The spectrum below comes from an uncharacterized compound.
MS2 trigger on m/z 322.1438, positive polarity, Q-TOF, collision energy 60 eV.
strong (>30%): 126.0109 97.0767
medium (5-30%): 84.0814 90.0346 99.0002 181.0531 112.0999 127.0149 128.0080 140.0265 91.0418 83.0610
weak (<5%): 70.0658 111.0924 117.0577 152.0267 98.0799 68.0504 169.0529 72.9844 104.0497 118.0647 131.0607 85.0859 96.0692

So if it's [M+H]+, the molecule itself is 322.1438 - 1.0073 = 321.1365 Da.
Taking C15H20ClN5O from the 40 candidates at 10 ppm (+2.8 ppm error, RDBE 8).
Observed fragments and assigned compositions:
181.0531 C9H10ClN2+, loss of C6H11N3O
126.0109 C6H5ClN+, loss of C9H16N4O
97.0767 C5H9N2+, loss of C10H12ClN3O
90.0346 C6H4N+, loss of C9H17ClN4O
84.0814 C5H10N+, loss of C10H11ClN4O
Assigned: 1-[(3-chloropyridin-4-yl)methyl]-4-[1-(3-methyl-1,2,4-oxadiazol-5-yl)ethyl]piperazine / C15H20ClN5O / Cc1noc(C(C)N2CCN(Cc3ccncc3Cl)CC2)n1
